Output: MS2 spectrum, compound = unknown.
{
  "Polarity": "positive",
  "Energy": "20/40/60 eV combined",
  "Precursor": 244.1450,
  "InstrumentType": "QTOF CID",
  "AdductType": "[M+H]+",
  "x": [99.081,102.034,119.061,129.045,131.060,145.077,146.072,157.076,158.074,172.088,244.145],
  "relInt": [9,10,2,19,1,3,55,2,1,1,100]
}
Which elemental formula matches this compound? C14H17N3O. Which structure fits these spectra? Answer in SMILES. CC(Nc1ncnc2ccccc12)C1CCCO1. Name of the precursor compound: N-[1-(oxolan-2-yl)ethyl]quinazolin-4-amine.
